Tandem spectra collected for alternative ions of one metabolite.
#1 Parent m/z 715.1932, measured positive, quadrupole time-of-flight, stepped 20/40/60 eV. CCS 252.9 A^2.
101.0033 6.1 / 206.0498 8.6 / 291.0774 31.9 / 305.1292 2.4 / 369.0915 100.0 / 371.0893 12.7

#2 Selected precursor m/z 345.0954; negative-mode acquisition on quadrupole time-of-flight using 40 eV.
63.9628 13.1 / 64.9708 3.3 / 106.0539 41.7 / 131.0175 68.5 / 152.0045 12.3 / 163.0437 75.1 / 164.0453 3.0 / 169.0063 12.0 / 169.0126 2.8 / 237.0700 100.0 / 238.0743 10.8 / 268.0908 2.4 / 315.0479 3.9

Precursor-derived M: 346.1020 from 715.1932 as [2M+Na]+, 346.1027 from 345.0954 as [M-H]-.
Question: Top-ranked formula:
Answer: C14H22N2O4S2
Question: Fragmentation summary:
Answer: from the [2M+Na]+ precursor, 369.0915 C14H22N2NaO4S2+, 101.0033 C2H6NaOS+
Question: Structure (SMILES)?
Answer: COC(CS(=O)(=O)Nc1ccccc1N=S(C)(C)=O)C1CC1
